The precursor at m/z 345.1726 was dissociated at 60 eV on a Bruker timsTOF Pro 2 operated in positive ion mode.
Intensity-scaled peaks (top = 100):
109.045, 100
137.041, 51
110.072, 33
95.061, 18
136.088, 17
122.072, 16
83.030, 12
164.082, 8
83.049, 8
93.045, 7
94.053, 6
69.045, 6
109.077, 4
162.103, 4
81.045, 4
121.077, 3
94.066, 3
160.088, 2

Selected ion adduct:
[M+H]+
From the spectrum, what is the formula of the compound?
C18H21FN4O2
What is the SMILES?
c1(NC2COCCC2NC(=O)c2cccc(F)c2C)ccnc(C)n1
